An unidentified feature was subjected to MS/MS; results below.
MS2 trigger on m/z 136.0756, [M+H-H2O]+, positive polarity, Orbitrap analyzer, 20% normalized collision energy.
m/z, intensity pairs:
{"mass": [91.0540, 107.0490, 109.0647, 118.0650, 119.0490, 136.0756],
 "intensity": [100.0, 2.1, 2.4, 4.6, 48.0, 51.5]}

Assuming [M+H-H2O]+, subtracting the adduct gives 136.0756 + 17.0033 = 153.0789 Da for the neutral.
Neutral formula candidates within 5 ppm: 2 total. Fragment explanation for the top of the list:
C8H11NO2 -0.6 ppm, 100%
best_formula=C8H11NO2 ppm_error=-0.6 rdbe=4
Observed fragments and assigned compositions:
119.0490 C8H7O+, loss of ammonia (H3N)
118.0650 C8H8N+, loss of water (H2O)
91.0540 C7H7+, loss of CH3NO; benzyl/tropylium
Likely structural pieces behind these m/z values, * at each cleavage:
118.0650 *c1ccc(C(*)CN)cc1
We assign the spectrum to Octopamine, formula C8H11NO2, SMILES NCC(O)c1ccc(O)cc1.
